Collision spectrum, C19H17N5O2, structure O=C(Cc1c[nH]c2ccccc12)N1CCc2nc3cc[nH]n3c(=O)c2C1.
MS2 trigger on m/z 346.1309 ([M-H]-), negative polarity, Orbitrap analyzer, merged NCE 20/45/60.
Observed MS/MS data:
mz	Abund
346.1308	1.00
160.0508	0.75
41.9980	0.15
173.0711	0.11
189.0772	0.08
162.0664	0.06
132.0448	0.05
132.0562	0.03
